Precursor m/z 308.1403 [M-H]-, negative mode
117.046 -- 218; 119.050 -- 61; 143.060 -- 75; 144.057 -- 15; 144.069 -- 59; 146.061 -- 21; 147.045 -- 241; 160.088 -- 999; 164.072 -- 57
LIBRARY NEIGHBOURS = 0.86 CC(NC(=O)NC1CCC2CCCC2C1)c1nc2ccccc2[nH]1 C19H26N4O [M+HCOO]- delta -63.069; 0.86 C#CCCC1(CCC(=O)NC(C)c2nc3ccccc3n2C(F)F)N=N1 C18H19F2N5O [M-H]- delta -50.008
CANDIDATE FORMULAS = C18H19N3O2 (-0.5 ppm), C10H21ClFN7O (-1.4 ppm), C11H16FN9O (+4.5 ppm), C10H24ClN7S (-8.6 ppm); 26 CHNOPSFCl formulas within 10 ppm
FORMULA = C18H19N3O2
PRECURSOR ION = C18H18N3O2-
FRAGMENTS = 160.088 C9H10N3-; 147.045 C9H7O2-; 143.060 C9H7N2-; 119.050 C8H7O-; 117.046 C7H5N2-
SMILES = CC(NC(=O)CCc1ccccc1O)c1nc2ccccc2[nH]1
INSTRUMENT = Bruker timsTOF Pro 2
COLLISION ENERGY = 40 eV
CCS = 173.6
